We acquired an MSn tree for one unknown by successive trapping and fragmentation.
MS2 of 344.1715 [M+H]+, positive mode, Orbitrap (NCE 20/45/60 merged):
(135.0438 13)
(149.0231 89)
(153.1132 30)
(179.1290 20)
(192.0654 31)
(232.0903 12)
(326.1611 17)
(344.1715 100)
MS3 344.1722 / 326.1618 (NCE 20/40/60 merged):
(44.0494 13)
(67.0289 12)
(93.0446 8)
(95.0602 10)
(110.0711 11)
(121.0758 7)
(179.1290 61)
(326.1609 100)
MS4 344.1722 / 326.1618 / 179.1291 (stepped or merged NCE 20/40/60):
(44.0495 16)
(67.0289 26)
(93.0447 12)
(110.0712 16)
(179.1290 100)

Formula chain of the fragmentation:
C17H22N5O3+, minus H2O gives C17H20N5O2+, minus C8H5NO2 gives C9H15N4+
Top-ranked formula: C17H21N5O3. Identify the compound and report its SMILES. CCNc1cc(NCCNC(=O)c2ccc3c(c2)OCO3)nc(C)n1.
